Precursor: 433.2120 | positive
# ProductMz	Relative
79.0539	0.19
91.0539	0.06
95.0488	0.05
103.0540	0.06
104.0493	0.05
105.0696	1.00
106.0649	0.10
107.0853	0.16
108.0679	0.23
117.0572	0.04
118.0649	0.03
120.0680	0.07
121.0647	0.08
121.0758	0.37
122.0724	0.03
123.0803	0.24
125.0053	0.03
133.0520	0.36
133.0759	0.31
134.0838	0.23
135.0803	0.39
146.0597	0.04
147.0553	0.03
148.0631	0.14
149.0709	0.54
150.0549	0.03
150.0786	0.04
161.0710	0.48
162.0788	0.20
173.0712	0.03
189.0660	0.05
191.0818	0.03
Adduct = [M+H]+
Neutral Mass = 432.2049
Formula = C26H28N2O4
Fragments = 161.0710 C9H9N2O+, 149.0709 C8H9N2O+, 135.0803 C9H11O+, 133.0759 C8H9N2+, 133.0520 C8H7NO+, 123.0803 C8H11O+, 121.0758 C7H9N2+, 105.0696 C8H9+
Rdbe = 14
Smiles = Cc1cccc(C)c1OCC(=O)Nc1cccc(NC(=O)COc2c(C)cccc2C)c1
Instrument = Orbitrap ID-X
Collision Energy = NCE 60
